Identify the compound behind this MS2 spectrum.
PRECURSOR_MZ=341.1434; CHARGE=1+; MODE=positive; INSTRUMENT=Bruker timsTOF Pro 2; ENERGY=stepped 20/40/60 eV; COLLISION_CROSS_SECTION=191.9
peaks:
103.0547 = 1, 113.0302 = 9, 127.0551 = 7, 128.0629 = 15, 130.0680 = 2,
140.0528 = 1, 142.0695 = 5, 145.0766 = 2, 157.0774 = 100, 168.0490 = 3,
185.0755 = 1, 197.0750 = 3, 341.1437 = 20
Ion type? [M+H]+
If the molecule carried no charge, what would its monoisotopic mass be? 340.1358
Formula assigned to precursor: C18H21N4OS+
Main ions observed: 168.0490 C8H10NOS+, 157.0774 C10H9N2+, 142.0695 C7H12NS+, 113.0302 C5H7NS+
Ion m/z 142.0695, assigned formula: C7H12NS+
Determine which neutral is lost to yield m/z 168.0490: C10H11N3
Formula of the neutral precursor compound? C18H20N4OS
Count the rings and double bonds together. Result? 11
Groups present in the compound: amide; benzene ring; pyrazole; thiazole
Structure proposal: CCCc1nc(C)c(C(=O)NCc2ccc(-c3ccn[nH]3)cc2)s1
Identity: 4-methyl-2-propyl-N-{[4-(1H-pyrazol-5-yl)phenyl]methyl}-1,3-thiazole-5-carboxamide
